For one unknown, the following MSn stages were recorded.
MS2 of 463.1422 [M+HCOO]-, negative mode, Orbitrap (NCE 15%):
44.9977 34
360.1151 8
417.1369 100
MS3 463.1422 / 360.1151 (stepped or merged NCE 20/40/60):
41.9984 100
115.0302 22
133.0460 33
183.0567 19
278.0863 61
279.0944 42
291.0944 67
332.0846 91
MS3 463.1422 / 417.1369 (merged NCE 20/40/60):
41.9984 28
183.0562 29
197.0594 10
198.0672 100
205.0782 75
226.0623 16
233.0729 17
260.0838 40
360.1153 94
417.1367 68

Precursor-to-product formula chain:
C24H20FN4O5-, minus C3H5NO3 gives C21H15FN3O2-
C24H20FN4O5-, minus CH2O2 gives C23H18FN4O3-
formula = C23H19FN4O3
smiles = n1oc(C2CC(=O)N(C)C2c2ccc(F)cc2)nc1-c1cccc(C(=O)NCC#C)c1
